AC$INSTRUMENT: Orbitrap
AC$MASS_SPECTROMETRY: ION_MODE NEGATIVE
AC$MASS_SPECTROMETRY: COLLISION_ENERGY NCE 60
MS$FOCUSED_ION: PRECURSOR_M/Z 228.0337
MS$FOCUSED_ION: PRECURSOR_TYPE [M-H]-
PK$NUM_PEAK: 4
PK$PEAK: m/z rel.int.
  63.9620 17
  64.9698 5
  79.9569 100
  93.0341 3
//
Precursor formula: C9H10NO4S-. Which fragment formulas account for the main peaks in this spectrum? 93.0341 C6H5O-, 79.9569 O3S-, 64.9698 HO2S-, 63.9620 O2S-. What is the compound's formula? C9H11NO4S. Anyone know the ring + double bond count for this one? 5. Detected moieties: carboxylic acid, sulfonamide, benzene ring. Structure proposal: CN(C)S(=O)(=O)c1ccccc1C(=O)O.
